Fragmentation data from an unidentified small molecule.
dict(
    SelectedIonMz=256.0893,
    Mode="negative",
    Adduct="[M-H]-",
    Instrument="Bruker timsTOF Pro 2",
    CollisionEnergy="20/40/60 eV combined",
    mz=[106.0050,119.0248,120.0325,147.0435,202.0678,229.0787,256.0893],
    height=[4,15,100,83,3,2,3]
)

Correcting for [M-H]-, the parent compound comes out at 256.0893 + 1.0073 = 257.0966 Da.
Of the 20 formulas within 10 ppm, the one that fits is C14H12FN3O (+0.5 ppm, RDBE 10).
Reading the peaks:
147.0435 C7H5N3O-, loss of C7H6F
120.0325 C6H4N2O-, loss of C8H7FN
119.0248 C6H3N2O-, loss of C8H8FN
106.0050 C4N3O-, loss of C10H11F
Proposed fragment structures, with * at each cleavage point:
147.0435 *Nc1oc(C(=C)C)nc1C#N
119.0248 *C(=C)c1nc(C#N)c(*)o1
106.0050 *Nc1oc(*)nc1C#N
The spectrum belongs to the C14H12FN3O compound C=C(C)c1nc(C#N)c(NCc2ccc(F)cc2)o1.
